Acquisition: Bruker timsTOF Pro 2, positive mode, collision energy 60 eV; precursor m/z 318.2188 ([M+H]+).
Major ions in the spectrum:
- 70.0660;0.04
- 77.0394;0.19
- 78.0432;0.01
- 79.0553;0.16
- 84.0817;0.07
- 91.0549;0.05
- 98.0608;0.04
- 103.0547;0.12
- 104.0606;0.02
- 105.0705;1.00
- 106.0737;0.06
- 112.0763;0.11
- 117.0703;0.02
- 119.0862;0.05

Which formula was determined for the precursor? C18H28N3O2+
Loss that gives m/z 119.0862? C9H17N3O2
Signature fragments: 91.0549 = benzyl/tropylium, 84.0817 = tetrahydropyridinium (piperidine type), 77.0394 = phenyl
Neutral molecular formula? C18H27N3O2
What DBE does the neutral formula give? 7
Functional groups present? lactam, urea, benzene ring
Structure, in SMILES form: CC(C)Cc1ccccc1CNC(=O)NC1CCC(=O)N(C)C1
